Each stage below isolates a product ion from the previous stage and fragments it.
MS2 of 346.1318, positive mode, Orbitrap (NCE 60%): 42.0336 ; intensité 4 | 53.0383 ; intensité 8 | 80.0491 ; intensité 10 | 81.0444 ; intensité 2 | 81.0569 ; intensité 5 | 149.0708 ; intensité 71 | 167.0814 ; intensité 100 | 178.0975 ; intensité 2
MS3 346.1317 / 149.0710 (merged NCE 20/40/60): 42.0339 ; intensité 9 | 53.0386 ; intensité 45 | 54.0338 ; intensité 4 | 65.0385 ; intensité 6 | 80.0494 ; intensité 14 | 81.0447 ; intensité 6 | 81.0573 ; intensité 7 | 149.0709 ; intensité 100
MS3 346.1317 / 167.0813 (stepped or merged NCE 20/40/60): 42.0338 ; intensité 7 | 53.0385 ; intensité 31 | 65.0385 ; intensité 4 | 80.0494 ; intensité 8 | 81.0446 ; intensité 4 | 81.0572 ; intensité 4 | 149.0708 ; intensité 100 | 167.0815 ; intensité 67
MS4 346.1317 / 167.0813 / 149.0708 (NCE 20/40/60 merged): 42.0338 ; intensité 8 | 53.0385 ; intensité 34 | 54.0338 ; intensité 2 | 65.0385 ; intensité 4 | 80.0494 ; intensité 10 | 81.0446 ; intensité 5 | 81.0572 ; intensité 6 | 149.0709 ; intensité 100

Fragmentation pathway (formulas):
C18H21ClN3O2+, minus C10H12ClNO gives C8H9N2O+
Adduct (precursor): [M+H]+
Deduce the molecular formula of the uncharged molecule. C18H20ClN3O2
SMILES: Cn1nc(C(=O)N2CCC(Oc3ccccc3Cl)C2)cc1C1CC1
